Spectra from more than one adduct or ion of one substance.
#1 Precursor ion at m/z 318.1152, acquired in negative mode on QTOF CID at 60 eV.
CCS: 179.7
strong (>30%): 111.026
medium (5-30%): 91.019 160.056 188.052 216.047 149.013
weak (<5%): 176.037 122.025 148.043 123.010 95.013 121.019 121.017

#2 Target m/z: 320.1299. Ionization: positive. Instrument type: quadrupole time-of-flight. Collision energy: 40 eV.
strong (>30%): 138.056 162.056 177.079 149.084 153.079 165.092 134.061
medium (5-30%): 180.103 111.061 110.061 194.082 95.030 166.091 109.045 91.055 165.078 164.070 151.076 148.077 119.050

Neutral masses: 319.1225 from 318.1152 as [M-H]-; 319.1226 from 320.1299 as [M+H]+.
- Which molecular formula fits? C17H18FNO4
- Which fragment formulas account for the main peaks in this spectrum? from the [M+H]+ precursor, 153.079 C8H11NO2+, 111.061 C7H8F+, 109.045 C7H6F+, 95.030 C6H4F+, 91.055 C7H7+
- Connectivity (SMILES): c1(F)ccc(OC(C)C(=O)Nc2ccc(OC)c(OC)c2)cc1
